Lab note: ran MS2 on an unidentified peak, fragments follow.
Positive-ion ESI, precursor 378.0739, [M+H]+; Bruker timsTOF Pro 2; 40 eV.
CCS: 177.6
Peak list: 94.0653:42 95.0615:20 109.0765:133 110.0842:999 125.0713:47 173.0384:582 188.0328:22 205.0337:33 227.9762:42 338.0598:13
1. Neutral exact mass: 377.0657
2. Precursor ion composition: C14H15F3N3O4S+
3. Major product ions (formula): 227.9762 C8H3FNO4S+, 110.0842 C6H10N2+, 109.0765 C6H9N2+, 94.0653 C6H8N+
4. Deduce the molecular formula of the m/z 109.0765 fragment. C6H9N2+
5. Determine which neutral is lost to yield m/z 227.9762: C6H12F2N2
6. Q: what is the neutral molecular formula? C14H14F3N3O4S
7. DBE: 8
8. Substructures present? carboxylic acid; aniline nitrogen; sulfonamide; benzene ring; pyrazole; trifluoromethyl
9. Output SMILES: c1(C)c(S(=O)(=O)Nc2ccc(C(=O)O)c(C(F)(F)F)c2)c(C)nn1C
10. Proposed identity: 2-(trifluoromethyl)-4-(1,3,5-trimethyl-1H-pyrazole-4-sulfonamido)benzoic acid
